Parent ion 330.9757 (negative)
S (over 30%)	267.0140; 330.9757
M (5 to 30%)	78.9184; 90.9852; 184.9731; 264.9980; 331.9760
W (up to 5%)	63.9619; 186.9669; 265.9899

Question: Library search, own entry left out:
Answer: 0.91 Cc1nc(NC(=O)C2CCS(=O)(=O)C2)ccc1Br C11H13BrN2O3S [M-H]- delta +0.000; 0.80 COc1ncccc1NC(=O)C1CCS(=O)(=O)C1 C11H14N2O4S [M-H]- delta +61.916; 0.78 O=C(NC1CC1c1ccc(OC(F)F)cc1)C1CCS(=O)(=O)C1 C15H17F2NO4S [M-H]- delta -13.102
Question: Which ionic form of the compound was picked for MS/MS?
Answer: [M-H]-
Question: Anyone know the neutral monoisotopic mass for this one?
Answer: 331.9830
Question: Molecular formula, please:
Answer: C11H13BrN2O3S
Question: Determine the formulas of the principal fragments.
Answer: 267.0140 C11H12BrN2O-, 264.9980 C11H10BrN2O-, 184.9731 C6H6BrN2-, 90.9852 C2H3O2S-, 78.9184 Br-
Question: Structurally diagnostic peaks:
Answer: 78.9184 = bromide
Question: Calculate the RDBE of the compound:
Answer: 6
Question: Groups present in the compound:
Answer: amide, sulfone, pyridine, aryl bromide
Question: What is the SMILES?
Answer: Cc1cc(NC(=O)C2CCS(=O)(=O)C2)ncc1Br
Question: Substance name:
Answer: N-(5-bromo-4-methylpyridin-2-yl)-1,1-dioxo-1lambda6-thiolane-3-carboxamide
Question: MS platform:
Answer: Bruker timsTOF Pro 2
Question: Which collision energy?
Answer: 20/40/60 eV combined
Question: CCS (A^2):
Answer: 189.2
